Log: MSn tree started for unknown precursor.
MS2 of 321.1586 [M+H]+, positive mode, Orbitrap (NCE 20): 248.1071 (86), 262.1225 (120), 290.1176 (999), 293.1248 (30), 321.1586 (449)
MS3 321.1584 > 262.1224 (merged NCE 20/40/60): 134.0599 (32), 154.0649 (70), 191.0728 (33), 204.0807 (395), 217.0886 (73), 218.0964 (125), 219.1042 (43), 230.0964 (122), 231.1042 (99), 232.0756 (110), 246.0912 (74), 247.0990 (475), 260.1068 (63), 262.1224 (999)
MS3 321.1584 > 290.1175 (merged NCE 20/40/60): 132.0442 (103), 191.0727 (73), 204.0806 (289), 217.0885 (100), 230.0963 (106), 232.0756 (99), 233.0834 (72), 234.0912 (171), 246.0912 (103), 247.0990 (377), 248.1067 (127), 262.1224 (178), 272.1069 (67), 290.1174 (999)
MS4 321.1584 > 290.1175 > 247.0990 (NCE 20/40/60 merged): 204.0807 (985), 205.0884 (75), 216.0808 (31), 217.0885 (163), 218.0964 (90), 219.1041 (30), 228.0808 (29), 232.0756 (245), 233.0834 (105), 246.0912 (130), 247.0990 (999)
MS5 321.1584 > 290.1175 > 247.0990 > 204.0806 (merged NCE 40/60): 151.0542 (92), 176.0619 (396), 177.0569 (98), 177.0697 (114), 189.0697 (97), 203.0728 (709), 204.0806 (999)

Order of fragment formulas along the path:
C20H21N2O2+ -(C2H5NO)-> C18H16NO+
C20H21N2O2+ -(CH5N)-> C19H16NO2+ -(C2H3O)-> C17H13NO+ -(C2H3O)-> C15H10N+
{"formula": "C20H20N2O2", "smiles": "COc1cccc(-c2[nH]c3ccccc3c2C2CCC(=O)N2C)c1"}
